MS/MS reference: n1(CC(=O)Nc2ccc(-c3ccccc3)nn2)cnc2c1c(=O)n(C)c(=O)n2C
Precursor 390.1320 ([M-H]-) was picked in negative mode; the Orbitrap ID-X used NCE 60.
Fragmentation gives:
{"peakList": [[122.036,11,"C5H4N3O-"],[136.052,9,"C6H6N3O-"],[140.049,3],[164.034,35,"C6H4N4O2-"],[170.073,6,"C10H8N3-"],[179.058,100,"C7H7N4O2-"]]}
